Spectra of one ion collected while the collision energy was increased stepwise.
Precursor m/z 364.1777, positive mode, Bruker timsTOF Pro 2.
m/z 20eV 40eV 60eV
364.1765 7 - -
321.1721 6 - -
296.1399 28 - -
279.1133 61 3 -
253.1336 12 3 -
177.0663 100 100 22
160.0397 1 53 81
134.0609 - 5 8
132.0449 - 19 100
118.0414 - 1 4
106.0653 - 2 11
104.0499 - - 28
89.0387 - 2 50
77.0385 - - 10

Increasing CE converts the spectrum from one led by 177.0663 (C9H9N2O2+) to one led by 132.0449 (C8H6NO+).
{"adduct": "[M+H]+", "fragments": "296.1399 C17H18N3O2+, 279.1133 C17H15N2O2+, 253.1336 C16H17N2O+, 177.0663 C9H9N2O2+, 160.0397 C9H6NO2+, 132.0449 C8H6NO+, 106.0653 C7H8N+, 104.0499 C7H6N+", "formula": "C20H21N5O2", "smiles": "NC(=O)NCc1ccc(C(=O)NCc2ccc(Cn3cccn3)cc2)cc1"}
